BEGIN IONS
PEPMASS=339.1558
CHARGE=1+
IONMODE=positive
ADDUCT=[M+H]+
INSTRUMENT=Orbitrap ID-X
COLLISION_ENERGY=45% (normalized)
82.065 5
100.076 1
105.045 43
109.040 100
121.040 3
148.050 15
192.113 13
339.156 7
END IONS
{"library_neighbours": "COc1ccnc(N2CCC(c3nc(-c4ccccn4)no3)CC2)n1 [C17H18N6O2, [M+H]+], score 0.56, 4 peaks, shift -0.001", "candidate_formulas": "C14H22ClF3N4 (0.0 ppm), C17H26N2OS2 (-0.4 ppm), C13H23FN2O7 (-1.2 ppm), C17H18N6O2 (-1.8 ppm), C19H27ClOS (+4.2 ppm); 27 CHNOPSFCl formulas within 5 ppm", "formula": "C17H18N6O2", "precursor_ion": "C17H19N6O2+", "fragments": "192.113 C10H14N3O+; 148.050 C7H6N3O+; 121.040 C6H5N2O+; 109.040 C5H5N2O+; 105.045 C6H5N2+; 82.065 C5H8N+", "groups": "amide; pyridine; piperidine; pyrazole", "smiles": "c1cnccc1-c1noc(C2CCCCN2C(=O)c2ccnn2C)n1", "name": "4-{5-[1-(1-METHYL-1H-PYRAZOLE-5-CARBONYL)PIPERIDIN-2-YL]-1,2,4-OXADIAZOL-3-YL}PYRIDINE"}
